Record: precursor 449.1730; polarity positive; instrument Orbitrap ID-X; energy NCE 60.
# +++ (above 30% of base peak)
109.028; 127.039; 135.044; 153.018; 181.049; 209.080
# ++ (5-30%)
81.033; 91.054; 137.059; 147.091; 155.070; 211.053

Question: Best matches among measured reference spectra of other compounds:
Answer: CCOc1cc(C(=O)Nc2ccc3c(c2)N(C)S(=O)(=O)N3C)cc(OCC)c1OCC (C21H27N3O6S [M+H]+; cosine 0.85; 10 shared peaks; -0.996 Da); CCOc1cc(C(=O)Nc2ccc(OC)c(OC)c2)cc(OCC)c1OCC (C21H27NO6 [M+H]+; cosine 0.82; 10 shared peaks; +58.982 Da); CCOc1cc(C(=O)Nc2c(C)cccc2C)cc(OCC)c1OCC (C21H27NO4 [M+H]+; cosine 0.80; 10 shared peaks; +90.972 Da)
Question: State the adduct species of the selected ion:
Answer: [M+H]+
Question: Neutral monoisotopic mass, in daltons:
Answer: 448.1668
Question: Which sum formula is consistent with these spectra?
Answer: C22H28N2O6S
Question: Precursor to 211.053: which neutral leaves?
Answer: C13H18O4
Question: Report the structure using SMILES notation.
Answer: CCOc1cc(C(=O)Nc2ccc(N3CCCS3(=O)=O)cc2)cc(OCC)c1OCC
